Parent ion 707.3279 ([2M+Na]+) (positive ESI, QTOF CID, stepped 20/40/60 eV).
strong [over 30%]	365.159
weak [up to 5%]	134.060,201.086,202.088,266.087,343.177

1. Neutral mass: 342.1692
2. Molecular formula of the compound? C18H22N4O3
3. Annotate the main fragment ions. 365.159 C18H22N4NaO3+
4. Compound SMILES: CC(=O)NC(C)(C)c1noc(-c2ccccc2N(C)C(=O)C2CC2)n1
5. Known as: N-{2-[3-(2-acetamidopropan-2-yl)-1,2,4-oxadiazol-5-yl]phenyl}-N-methylcyclopropanecarboxamide
